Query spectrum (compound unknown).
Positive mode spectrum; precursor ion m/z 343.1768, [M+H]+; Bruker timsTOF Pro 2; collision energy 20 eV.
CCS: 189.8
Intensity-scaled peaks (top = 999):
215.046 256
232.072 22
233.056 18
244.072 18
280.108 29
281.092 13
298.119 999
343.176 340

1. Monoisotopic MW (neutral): 342.1692
2. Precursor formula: C18H23N4O3+
3. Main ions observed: 298.119 C16H16N3O3+, 215.046 C11H7N2O3+
4. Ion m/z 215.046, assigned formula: C11H7N2O3+
5. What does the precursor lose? C2H7N (dimethylamine or ethylamine) to 298.119
6. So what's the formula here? C18H22N4O3
7. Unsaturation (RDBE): 10
8. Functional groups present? carboxylic acid; amide; tertiary amine; benzene ring; pyrazole
9. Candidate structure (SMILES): CN(C)C(CNC(=O)c1cc(C(=O)O)n(-c2ccccc2)n1)C1CC1
